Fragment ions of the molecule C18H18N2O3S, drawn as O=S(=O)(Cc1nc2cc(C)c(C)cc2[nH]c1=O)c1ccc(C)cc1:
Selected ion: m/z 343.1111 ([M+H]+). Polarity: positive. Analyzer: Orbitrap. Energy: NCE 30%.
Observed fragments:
high: [187.0866 [C11H11N2O+] 188.0944 [C11H12N2O+]]
mid: [139.0212 [C7H7OS+]]
low: [159.0913 [C10H11N2+]]
